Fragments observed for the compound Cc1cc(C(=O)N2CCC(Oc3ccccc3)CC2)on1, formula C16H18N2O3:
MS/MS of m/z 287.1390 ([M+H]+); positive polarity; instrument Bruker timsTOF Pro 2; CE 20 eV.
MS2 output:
{"mz_values": [82.029,84.081,110.024,139.051,193.098,287.139],
 "intensity_values": [6,4,10,5,100,5]}
